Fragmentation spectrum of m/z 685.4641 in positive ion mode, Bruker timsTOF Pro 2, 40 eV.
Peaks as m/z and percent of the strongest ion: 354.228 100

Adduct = [2M+Na]+
Formula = C18H29N5O
